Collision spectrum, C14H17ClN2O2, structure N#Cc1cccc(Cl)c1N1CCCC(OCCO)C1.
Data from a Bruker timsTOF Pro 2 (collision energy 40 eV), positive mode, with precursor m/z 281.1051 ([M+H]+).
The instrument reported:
5–30 %:
143.073 [C10H9N+], 184.100 [C12H12N2+], 192.045, 202.042 [C12H9ClN+]
> 30 %:
163.006 [C8H4ClN2+], 165.022 [C8H6ClN2+], 167.074 [C12H9N+], 169.078, 178.032, 183.092 [C12H11N2+], 191.038 [C10H8ClN2+], 203.039 [C11H8ClN2+], 219.069 [C12H12ClN2+]
Ion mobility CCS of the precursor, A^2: 156.3
